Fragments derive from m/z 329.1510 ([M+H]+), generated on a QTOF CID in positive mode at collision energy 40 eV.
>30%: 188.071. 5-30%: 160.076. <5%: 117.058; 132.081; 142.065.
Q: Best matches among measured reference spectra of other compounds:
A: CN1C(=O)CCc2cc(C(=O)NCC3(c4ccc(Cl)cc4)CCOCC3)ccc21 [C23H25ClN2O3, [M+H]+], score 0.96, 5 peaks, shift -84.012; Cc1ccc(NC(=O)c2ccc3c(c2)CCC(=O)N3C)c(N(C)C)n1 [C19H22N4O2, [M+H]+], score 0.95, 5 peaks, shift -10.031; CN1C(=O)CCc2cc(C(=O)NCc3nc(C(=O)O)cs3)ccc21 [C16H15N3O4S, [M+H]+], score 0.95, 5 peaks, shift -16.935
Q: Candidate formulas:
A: C18H20N2O4 (+4.3 ppm), C16H22F2N2OS (+5.0 ppm), C13H26F2N2OS2 (-5.3 ppm), C19H21FN2S (+8.5 ppm); 49 CHNOPSFCl formulas within 10 ppm
Q: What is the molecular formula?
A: C18H20N2O4
Q: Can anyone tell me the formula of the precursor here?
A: C18H21N2O4+
Q: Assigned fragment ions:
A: 188.071 C11H10NO2+, 160.076 C10H10NO+, 132.081 C9H10N+
Q: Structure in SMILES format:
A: CN1C(=O)CCc2cc(C(=O)N3C4CCC3C(C(=O)O)C4)ccc21
